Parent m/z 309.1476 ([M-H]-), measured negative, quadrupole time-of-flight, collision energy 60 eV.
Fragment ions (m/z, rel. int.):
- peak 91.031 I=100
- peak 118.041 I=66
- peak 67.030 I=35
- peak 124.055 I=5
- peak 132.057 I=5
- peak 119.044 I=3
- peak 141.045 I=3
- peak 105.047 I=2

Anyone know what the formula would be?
C16H18N6O
Proposed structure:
CNC(=O)c1ccn(C2CCCN(c3ccc(C#N)cn3)C2)n1
